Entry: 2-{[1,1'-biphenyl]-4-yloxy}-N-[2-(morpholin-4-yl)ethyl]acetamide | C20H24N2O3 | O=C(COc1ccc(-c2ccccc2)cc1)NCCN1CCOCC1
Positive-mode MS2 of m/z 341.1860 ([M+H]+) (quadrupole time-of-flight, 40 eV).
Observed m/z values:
INTENSE [>30%]: [85.052	183.081	254.118]
MODERATE [5-30%]: [100.076	114.092	155.086	170.073	208.113]
